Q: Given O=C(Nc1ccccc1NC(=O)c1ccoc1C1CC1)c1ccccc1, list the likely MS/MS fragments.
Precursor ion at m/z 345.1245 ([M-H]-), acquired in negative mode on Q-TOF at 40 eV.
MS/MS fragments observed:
m=193.077;h=100|m=211.088;h=42|m=237.067;h=39|m=107.051;h=33|m=133.042;h=30|m=79.019;h=7|m=345.123;h=5|m=121.029;h=3|m=77.040;h=3|m=223.088;h=3|m=267.078;h=2|m=132.032;h=2
Collision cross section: 185.6
